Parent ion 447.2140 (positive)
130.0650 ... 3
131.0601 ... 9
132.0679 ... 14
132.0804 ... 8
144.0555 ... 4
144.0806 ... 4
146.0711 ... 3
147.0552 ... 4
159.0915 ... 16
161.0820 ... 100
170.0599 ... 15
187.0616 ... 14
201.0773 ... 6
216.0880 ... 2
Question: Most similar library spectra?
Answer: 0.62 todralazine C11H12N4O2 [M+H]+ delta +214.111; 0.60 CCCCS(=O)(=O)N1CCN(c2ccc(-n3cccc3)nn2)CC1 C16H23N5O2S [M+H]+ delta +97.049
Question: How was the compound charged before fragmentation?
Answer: [M+H]+
Question: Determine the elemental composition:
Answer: C24H26N6O3
Question: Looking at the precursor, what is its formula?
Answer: C24H27N6O3+
Question: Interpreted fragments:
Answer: 170.0599 C11H8NO+; 161.0820 C8H9N4+; 159.0915 C10H11N2+
Question: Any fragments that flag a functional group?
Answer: 159.0915 = tryptophan immonium; 130.0650 = indolylmethyl (quinolinium)
Question: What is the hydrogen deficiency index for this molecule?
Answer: 15
Question: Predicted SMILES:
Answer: N(Nc1ncnc2ccccc12)C(=O)C(Cc1c[nH]c2ccccc12)NC(=O)OC(C)(C)C
Question: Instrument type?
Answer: Orbitrap ID-X
Question: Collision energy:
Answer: 60% (normalized)
